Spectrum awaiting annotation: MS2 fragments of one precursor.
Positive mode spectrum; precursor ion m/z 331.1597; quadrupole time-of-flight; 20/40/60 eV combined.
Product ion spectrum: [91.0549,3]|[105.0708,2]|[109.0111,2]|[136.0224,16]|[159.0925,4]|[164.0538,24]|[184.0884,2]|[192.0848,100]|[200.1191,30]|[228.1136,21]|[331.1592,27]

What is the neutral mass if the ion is [M+H]+? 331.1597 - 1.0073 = 330.1524 Da.
Mass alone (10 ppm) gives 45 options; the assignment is C17H22N4OS, error +3.0 ppm, RDBE 9.
The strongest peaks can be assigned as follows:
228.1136 C13H14N3O+, loss of C4H9NS
200.1191 C12H14N3+, loss of C5H9NOS
192.0848 C11H14NS+, loss of C6H9N3O
164.0538 C9H10NS+, loss of C8H13N3O
159.0925 C10H11N2+, loss of C7H12N2OS
91.0549 C7H7+, loss of C10H16N4OS; benzyl/tropylium
Putative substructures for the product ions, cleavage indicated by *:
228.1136 *C(C(=O)Nc1cc(C)nn1C)c1ccccc1
192.0848 *C(c1ccccc1)N1CCSCC1
91.0549 *C(*)c1ccccc1
The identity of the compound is S1CCN(C(C(=O)Nc2cc(C)nn2C)c2ccccc2)CC1, formula C17H22N4OS.
